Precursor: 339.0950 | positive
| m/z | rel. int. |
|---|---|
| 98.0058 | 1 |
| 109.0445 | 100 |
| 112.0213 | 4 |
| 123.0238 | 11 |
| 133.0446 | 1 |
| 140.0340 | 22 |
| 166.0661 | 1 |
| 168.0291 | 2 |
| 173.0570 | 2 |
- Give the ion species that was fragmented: [M+H]+
- So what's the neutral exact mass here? 338.0878
- Which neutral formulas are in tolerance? C16H13F3N2O3 (-0.3 ppm), C12H12F2N8S (+1.0 ppm), C13H23ClN2O2S2 (-3.6 ppm), C13H14N4O7 (+4.4 ppm); 52 CHNOPSFCl formulas within 5 ppm
- what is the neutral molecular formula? C16H13F3N2O3
- SMILES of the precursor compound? O=C(O)c1ccc(C(=O)NC(CC(F)(F)F)c2ccccc2)nc1
- Instrument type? Orbitrap ID-X
- Energy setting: 60% (normalized)
